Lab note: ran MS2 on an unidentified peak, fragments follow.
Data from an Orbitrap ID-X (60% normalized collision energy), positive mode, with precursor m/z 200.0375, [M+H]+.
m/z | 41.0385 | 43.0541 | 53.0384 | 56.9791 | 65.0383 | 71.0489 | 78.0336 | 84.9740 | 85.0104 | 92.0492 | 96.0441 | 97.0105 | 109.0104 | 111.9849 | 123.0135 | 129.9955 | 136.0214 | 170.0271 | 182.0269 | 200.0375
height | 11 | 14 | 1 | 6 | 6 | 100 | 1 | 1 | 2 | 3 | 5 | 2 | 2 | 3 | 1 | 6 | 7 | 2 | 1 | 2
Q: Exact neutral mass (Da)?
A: 199.0303
Q: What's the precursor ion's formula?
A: C8H10NO3S+
Q: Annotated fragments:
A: 71.0489 C4H7O+; 43.0541 C3H7+; 41.0385 C3H5+
Q: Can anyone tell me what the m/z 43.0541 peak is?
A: C3H7+
Q: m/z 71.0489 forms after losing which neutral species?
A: C4H3NO2S
Q: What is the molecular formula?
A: C8H9NO3S
Q: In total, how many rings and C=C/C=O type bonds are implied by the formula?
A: 5
Q: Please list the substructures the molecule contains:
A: carboxylic acid; thiazole
Q: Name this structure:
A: 2-(oxolan-2-yl)-1,3-thiazole-4-carboxylic acid
Q: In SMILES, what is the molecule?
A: O=C(O)c1csc(C2CCCO2)n1
